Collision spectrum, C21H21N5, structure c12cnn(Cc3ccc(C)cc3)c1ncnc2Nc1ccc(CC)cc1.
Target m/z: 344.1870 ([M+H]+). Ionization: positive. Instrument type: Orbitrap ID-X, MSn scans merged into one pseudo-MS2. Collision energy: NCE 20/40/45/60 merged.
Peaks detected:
240.124 100
105.070 23
225.101 13
210.078 12
106.065 11
212.093 10
344.187 8
77.038 7
224.093 6
79.054 5
51.023 4
119.035 3
